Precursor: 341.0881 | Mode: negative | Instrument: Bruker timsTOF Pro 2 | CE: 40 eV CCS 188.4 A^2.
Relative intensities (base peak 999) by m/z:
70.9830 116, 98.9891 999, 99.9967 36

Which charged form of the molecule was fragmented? [M-H]-. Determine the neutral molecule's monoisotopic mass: 342.0951. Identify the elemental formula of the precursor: C17H14FN4OS-. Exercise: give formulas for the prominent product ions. 99.9967 C2H2N3S-. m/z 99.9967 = C2H2N3S-. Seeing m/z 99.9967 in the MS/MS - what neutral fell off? C15H12FNO. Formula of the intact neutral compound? C17H15FN4OS. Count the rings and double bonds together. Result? 12. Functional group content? amide; thioether; benzene ring; aryl fluoride. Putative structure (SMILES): Cc1ccc(NC(=O)c2ccc(CSc3nnc[nH]3)cc2)c(F)c1.
